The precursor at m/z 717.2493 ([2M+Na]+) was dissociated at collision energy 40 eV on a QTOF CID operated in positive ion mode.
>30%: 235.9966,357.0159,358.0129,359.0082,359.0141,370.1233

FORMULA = C17H21N3O3S
PRECURSOR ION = C34H42N6NaO6S2+
RDBE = 9
